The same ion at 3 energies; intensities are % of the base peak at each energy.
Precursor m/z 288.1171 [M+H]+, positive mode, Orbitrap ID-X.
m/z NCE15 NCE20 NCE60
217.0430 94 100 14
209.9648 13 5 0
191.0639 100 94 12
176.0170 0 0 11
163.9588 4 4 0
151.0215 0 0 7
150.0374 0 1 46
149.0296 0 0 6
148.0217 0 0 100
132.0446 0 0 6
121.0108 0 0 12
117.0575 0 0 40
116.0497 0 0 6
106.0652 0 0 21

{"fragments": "217.0430 C11H9N2OS+, 191.0639 C10H11N2S+", "formula": "C15H17N3OS", "smiles": "Cc1nc(-c2ccccc2NC(=O)NC2CCC2)cs1"}
